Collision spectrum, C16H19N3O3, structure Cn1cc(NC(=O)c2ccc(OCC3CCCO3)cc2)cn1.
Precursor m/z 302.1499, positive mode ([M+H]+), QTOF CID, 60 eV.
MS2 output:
132.045 9
130.041 3
121.029 100
96.055 4
93.034 70
85.065 5
67.054 3
65.039 17
Collision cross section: 186.1
